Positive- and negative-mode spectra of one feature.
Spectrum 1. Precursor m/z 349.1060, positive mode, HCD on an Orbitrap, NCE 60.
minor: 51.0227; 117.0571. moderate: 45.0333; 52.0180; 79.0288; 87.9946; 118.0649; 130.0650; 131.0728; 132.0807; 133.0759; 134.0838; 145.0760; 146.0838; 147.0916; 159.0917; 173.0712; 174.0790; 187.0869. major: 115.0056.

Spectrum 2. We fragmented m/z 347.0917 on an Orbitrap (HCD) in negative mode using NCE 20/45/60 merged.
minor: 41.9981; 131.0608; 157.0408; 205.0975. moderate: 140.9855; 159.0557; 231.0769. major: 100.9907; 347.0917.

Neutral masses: 348.0987 from 349.1060 as [M+H]+, 348.0990 from 347.0917 as [M-H]-.
Question: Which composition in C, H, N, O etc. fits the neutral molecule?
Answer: C16H17ClN4O3
Question: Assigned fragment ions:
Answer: from the [M-H]- precursor, 231.0769 C12H11N2O3-; 205.0975 C11H13N2O2-; 159.0557 C9H7N2O-; 140.9855 C5H2ClN2O-; 100.9907 C3H2ClN2-
Question: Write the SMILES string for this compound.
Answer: COCC(=O)N1CCc2cc(NC(=O)Cn3cc(Cl)cn3)ccc21
